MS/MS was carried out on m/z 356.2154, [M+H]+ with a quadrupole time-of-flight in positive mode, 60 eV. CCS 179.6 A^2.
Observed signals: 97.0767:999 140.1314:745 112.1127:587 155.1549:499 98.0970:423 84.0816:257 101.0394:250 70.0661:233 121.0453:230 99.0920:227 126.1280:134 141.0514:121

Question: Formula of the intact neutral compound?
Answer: C18H27F2N3O2
Question: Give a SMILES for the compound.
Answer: CC1CN(CC(C)(C)O)CCN1C(=O)NCCc1cc(F)ccc1F
